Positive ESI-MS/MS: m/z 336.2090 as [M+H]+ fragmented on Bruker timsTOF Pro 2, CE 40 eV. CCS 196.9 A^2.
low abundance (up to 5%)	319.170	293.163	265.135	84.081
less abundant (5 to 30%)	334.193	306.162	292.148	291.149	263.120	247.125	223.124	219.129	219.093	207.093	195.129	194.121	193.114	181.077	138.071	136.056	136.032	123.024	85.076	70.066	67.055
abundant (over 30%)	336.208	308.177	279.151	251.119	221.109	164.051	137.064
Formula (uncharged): C18H26FN3O2
Deduced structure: COCC1(NC(=O)c2ccc(N3CCN(C)CC3)c(F)c2)CCC1
What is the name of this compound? 3-fluoro-N-[1-(methoxymethyl)cyclobutyl]-4-(4-methylpiperazin-1-yl)benzamide
